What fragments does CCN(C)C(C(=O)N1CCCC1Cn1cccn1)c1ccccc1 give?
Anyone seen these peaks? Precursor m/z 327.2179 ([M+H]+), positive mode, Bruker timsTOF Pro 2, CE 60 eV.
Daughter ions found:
mzs <- c(82.0650, 91.0543, 104.0494, 117.0697, 118.0653, 120.0812, 130.0657, 132.0807, 144.0814, 148.1126, 170.0970, 172.1127)
intensities <- c(2, 18, 3, 2, 3, 62, 5, 4, 3, 100, 5, 11)
CCS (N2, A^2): 173.0
